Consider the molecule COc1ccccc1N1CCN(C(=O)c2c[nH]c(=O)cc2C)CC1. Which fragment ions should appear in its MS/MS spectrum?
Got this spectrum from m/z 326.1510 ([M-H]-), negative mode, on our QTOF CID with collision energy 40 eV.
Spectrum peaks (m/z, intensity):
high (> 30 %): 108.0457 [C6H6NO-]	177.0670 [C9H9N2O2-]	189.0668 [C10H9N2O2-] | mid (5–30 %): 107.0381 [C6H5NO-]	134.0607 [C8H8NO-]	135.0325 [C7H5NO2-]	151.0514 [C7H7N2O2-]	162.0432 [C8H6N2O2-]	163.0509 [C8H7N2O2-]	175.0510 [C9H7N2O2-]	218.0936 [C11H12N3O2-]	326.1519 [C18H20N3O3-] | low (≤ 5 %): 134.0242 [C7H4NO2-]	149.0354 [C7H5N2O2-]	150.0559 [C8H8NO2-]	310.1195 [C17H16N3O3-]
CCS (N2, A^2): 188.4
